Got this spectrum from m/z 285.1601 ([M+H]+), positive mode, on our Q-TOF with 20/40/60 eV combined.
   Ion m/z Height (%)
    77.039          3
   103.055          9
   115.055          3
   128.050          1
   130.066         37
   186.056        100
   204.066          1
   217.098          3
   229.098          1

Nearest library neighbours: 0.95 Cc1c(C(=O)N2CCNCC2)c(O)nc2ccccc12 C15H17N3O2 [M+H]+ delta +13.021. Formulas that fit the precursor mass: C17H20N2O2 (+1.2 ppm), C12H20F4N2O (+5.8 ppm), C12H26FO4P (-8.6 ppm); 24 CHNOPSFCl formulas within 10 ppm. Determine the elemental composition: C17H20N2O2. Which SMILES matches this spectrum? Cc1c(C(=O)N(C)C2CC2(C)C)c(O)nc2ccccc12. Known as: N-(2,2-dimethylcyclopropyl)-2-hydroxy-N,4-dimethylquinoline-3-carboxamide.
